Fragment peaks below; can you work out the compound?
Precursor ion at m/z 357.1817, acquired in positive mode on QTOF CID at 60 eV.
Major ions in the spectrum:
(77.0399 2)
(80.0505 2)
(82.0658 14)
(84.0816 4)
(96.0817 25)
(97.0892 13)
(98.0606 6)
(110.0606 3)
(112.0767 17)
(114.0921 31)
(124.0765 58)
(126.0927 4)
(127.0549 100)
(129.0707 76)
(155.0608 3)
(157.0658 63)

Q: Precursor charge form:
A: [M+H]+
Q: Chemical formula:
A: C20H24N2O4
Q: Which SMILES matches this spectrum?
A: CNC(=O)C1(COC)CCCN1C(=O)COc1cccc2ccccc12
Q: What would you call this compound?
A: 2-(methoxymethyl)-N-methyl-1-[2-(naphthalen-1-yloxy)acetyl]pyrrolidine-2-carboxamide
